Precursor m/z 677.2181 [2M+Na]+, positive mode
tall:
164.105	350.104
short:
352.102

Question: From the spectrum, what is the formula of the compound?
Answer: C15H21NO5S
Question: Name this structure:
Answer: 3-methoxy-2-{[2-(oxolan-2-yl)pyrrolidin-1-yl]sulfonyl}phenol
Question: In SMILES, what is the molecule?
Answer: COc1cccc(O)c1S(=O)(=O)N1CCCC1C1CCCO1
Question: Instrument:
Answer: Bruker timsTOF Pro 2
Question: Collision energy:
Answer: 40 eV
Question: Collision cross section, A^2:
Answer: 238.8
